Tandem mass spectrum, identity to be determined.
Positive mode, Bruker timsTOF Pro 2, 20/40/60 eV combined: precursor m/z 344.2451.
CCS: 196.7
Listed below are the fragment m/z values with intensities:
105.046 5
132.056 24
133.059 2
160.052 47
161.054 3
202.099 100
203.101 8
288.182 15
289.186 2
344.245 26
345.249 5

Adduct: [M+H]+
Formula: C19H29N5O
Smiles: Cc1nc2c(cnn2C(C)C)cc1C(=O)N1CCN(C(C)(C)C)CC1
